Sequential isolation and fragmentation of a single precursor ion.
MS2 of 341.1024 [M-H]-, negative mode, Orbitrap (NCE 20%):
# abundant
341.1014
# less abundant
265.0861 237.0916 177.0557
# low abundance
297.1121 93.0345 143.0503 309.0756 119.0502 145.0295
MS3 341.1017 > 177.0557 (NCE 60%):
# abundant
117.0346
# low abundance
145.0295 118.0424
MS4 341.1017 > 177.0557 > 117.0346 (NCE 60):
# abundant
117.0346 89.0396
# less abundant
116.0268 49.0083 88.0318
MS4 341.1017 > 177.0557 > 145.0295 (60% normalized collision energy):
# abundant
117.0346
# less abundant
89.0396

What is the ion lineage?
C19H17O6- -(C9H8O3)-> C10H9O3- -(C2H4O2)-> C8H5O-
C19H17O6- -(C9H8O3)-> C10H9O3- -(CH4O)-> C9H5O2-
formula: C19H18O6
class: 1-hydroxy-2-unsubstituted benzenoids
smiles: c1cc(C2C(C(=O)O)C(c3ccc(O)cc3)C2C(=O)OC)ccc1O
